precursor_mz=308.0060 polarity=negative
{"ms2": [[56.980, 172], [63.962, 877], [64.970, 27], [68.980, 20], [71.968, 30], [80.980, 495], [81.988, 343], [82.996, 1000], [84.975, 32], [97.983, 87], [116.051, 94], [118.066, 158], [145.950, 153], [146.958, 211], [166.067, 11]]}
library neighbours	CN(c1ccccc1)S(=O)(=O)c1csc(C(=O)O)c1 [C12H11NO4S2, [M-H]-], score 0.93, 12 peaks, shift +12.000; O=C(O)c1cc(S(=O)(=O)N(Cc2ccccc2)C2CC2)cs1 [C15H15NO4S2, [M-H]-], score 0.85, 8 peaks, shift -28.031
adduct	[M-H]-
formula	C13H11NO4S2
fragments	146.958 C4H3O2S2-; 82.996 C4H3S-; 81.988 C4H2S-; 80.980 C4HS-; 63.962 O2S-
groups	carboxylic acid; aniline nitrogen; sulfonamide; benzene ring; thiophene
smiles	O=C(O)c1cc(S(=O)(=O)N2CCc3ccccc32)cs1
instrument	Orbitrap ID-X
collision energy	NCE 60%
